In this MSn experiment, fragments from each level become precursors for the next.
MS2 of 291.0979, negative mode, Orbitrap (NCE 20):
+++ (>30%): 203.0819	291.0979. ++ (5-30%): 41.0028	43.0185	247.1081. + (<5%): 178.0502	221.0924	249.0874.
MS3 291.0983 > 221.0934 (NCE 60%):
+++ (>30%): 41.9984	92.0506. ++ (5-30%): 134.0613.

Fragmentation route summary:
C14H15N2O5- -(C3H2O2)-> C11H13N2O3-
adduct: [M-H]-
formula: C14H16N2O5
smiles: CC(=O)Nc1ccc(C(=O)N2CCOC(C(=O)O)C2)cc1
